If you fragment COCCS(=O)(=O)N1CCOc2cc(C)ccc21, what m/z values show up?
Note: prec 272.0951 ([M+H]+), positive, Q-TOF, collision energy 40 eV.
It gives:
77.040 3 C6H5+
79.055 3 C6H7+
106.065 4 C7H8N+
120.082 8 C8H10N+
121.065 3 C8H9O+
131.074 2 C9H9N+
133.054 3
134.061 66 C8H8NO+
148.076 25 C9H10NO+
149.084 100 C9H11NO+
